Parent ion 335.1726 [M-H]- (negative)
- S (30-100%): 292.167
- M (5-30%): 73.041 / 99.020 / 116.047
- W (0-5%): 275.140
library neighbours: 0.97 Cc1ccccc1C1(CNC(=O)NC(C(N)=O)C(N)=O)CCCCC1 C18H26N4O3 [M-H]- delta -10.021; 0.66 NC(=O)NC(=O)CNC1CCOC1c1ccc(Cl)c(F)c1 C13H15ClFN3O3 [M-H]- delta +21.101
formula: C16H24N4O4
precursor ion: C16H23N4O4-
groups: amide, urea, benzene ring
smiles: CC(C)(C)OCc1cccc(CNC(=O)NC(C(N)=O)C(N)=O)c1
instrument: Bruker timsTOF Pro 2
collision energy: 20 eV
ccs: 195.0
